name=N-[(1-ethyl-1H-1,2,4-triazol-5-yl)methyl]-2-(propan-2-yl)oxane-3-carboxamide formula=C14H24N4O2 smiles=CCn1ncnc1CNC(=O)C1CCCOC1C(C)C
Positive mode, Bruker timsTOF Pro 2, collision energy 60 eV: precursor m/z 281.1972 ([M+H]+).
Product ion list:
(67.0559,4), (70.0405,36), (71.0493,26), (77.0383,7), (79.0546,14), (81.0705,20), (82.0404,64), (83.0502,3), (85.0645,3), (91.0545,14), (94.0781,7), (95.0854,8), (98.0717,19), (99.0437,8), (107.0860,5), (109.1022,21), (110.0717,100), (111.0791,3), (149.0269,3)
